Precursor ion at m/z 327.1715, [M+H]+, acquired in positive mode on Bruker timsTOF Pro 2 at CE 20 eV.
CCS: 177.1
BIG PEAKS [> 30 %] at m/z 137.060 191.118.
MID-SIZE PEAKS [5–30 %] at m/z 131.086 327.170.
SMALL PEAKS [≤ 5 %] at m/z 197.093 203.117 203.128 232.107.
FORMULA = C19H22N2O3
FRAGMENTS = 191.118 C11H15N2O+; 137.060 C8H9O2+; 131.086 C10H11+
NAME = 1-[(4-hydroxy-3-methoxyphenyl)methyl]-3-(2-methyl-2,3-dihydro-1H-inden-2-yl)urea
SMILES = COc1cc(CNC(=O)NC2(C)Cc3ccccc3C2)ccc1O
